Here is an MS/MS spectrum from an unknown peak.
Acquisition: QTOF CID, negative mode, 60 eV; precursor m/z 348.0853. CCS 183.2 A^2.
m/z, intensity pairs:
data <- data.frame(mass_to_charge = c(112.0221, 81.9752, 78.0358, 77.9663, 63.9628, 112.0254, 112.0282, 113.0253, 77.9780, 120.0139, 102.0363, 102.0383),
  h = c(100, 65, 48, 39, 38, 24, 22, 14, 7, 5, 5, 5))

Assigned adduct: [M-H]-. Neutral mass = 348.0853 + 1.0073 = 349.0926 Da.
Even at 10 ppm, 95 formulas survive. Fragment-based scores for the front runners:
C13H20FN3O3S2 -1.2 ppm, 100%
C10H18F3N3O5S +1.9 ppm, 100%
C16H19N3O2S2 +2.0 ppm, 100%
Fragment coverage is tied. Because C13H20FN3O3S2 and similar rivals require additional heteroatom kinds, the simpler C16H19N3O2S2 is chosen (+2.0 ppm; RDBE 9).
Here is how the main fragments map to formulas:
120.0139 C3H6NO2S-, loss of C13H12N2S
112.0221 C5H6NS-, loss of C11H12N2O2S
102.0363 C7H4N-, loss of C9H14N2O2S2
77.9780 CH2O2S-, loss of C15H16N3S
77.9663 NO2S-, loss of C16H18N2S
63.9628 O2S-, loss of C16H18N3S
Parts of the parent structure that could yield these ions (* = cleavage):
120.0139 *C(C)(C)NS(*)(=O)=O
112.0221 *c1nc(C)c(C)s1
102.0363 *c1cccc(C#N)c1
77.9780 *CS(*)(=O)=O
The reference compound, Cc1nc(C(C)(C)NS(=O)(=O)Cc2cccc(C#N)c2)sc1C, has the formula C16H19N3O2S2.
